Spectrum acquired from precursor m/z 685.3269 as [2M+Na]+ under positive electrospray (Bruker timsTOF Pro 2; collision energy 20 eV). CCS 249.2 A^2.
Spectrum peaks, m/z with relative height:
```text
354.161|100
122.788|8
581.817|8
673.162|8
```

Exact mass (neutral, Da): 331.1696. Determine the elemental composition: C18H22FN3O2.
